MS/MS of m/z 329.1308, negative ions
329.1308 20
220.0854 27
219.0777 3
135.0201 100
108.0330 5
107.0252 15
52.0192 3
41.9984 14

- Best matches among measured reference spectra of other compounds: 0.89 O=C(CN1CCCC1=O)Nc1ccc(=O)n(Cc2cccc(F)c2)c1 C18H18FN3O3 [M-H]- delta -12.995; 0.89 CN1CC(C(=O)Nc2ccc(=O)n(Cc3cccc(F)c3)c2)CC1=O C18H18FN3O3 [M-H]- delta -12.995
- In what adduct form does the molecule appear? [M-H]-
- Which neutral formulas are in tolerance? C18H19FN2O3 (+0.3 ppm), C8H17F3N8O3 (+1.5 ppm), C10H23FN4O5S (+2.3 ppm), C21H18N2O2 (+3.8 ppm); 30 CHNOPSFCl formulas within 5 ppm
- Formula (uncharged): C18H19FN2O3
- Peaks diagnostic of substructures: 41.9984 = cyanate
- Substructures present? amide; benzene ring; pyridine; aryl fluoride
- Please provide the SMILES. O=C(Nc1ccc(=O)n(Cc2cccc(F)c2)c1)C1CCCOC1
- Which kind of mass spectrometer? Orbitrap ID-X, MSn scans merged into one pseudo-MS2
- Collision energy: stepped or merged NCE 20/40/45/60
